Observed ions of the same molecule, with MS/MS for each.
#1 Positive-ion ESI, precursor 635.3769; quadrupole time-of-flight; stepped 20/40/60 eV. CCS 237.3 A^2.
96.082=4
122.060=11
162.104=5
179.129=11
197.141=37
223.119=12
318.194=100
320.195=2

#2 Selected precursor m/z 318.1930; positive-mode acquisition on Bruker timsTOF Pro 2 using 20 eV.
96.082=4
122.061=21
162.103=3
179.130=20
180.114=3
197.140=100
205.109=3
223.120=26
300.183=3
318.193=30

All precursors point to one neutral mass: 317.1848 from 635.3769 as [2M+H]+; 317.1857 from 318.1930 as [M+H]+.
Question: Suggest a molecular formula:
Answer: C16H23N5O2
Question: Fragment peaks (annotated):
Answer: from the [M+H]+ precursor, 223.120 C10H15N4O2+; 197.140 C9H17N4O+; 179.130 C9H15N4+; 122.061 C7H8NO+; 96.082 C6H10N+
Question: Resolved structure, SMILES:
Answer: Cc1cc(C)c(C(=O)NCC2CC(c3nncn3C)CC2O)[nH]1
